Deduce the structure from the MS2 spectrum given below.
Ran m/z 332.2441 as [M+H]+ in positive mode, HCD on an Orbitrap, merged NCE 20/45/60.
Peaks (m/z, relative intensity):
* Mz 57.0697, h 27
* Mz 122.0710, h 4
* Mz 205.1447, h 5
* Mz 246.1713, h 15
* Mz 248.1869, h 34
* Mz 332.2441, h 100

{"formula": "C18H29N5O", "smiles": "CC(C)(C)C(=O)N1CCN(c2ccc(N3CCCCC3)nn2)CC1", "name": "2,2-DIMETHYL-1-{4-[6-(PIPERIDIN-1-YL)PYRIDAZIN-3-YL]PIPERAZIN-1-YL}PROPAN-1-ONE"}
